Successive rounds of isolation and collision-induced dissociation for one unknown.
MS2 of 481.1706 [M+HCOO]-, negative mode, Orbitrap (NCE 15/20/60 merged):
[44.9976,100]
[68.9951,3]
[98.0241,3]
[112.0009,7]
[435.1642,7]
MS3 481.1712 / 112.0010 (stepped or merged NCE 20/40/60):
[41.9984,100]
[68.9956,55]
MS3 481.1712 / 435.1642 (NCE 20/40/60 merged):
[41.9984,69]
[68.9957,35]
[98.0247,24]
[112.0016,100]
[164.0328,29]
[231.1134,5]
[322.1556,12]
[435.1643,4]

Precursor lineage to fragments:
C22H24F3N4O5-, minus CH2O2 gives C21H22F3N4O3-
1. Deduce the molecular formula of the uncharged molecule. C21H23F3N4O3
2. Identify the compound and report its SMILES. Cc1ccc(N2CC(C(=O)N3CCC(c4nnc(C(F)(F)F)o4)CC3)CC2=O)cc1C
